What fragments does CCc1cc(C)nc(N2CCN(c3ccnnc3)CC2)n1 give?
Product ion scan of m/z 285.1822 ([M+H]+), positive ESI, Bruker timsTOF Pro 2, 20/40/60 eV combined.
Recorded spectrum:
122.072 11
147.080 10
164.119 34
174.103 9
190.135 85
191.132 16
285.183 100
Ion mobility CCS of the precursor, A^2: 283.9
